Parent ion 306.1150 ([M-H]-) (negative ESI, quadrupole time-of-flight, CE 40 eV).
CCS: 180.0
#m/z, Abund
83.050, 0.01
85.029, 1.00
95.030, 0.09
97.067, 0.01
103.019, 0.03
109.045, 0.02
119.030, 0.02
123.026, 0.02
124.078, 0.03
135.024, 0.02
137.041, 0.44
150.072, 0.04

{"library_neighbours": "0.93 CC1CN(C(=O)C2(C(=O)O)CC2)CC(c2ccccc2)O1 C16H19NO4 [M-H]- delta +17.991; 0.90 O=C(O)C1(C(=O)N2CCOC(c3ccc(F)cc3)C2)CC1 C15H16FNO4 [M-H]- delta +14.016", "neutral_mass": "307.1220", "candidate_formulas": "C16H18FNO4 (+0.9 ppm), C10H22N5O2PS (-3.0 ppm), C6H20Cl2FN9 (+6.5 ppm), C14H18ClN5O (+7.5 ppm), C13H18N5O2P (+8.0 ppm); 35 CHNOPSFCl formulas within 10 ppm", "formula": "C16H18FNO4", "rdbe": "8", "smiles": "CC1CN(C(=O)C2CC2C(=O)O)CC(c2ccc(F)cc2)O1"}
